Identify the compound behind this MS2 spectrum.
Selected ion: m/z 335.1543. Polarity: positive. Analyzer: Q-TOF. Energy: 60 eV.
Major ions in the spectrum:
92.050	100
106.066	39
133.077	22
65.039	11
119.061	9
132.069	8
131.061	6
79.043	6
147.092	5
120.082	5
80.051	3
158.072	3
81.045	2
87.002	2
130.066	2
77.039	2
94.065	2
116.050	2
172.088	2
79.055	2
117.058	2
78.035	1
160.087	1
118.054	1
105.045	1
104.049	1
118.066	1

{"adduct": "[M+H]+", "neutral_mass": "334.1463", "precursor_ion": "C16H23N4O2S+", "fragments": "133.077 C8H9N2+, 132.069 C8H8N2+, 119.061 C7H7N2+, 106.066 C7H8N+, 92.050 C6H6N+", "formula": "C16H22N4O2S", "rdbe": "8", "groups": "sulfonamide, pyridine, imidazole", "smiles": "CC(C)Cn1cnc(S(=O)(=O)N(Cc2cccnc2)C2CC2)c1", "name": "N-cyclopropyl-1-(2-methylpropyl)-N-[(pyridin-3-yl)methyl]-1H-imidazole-4-sulfonamide"}
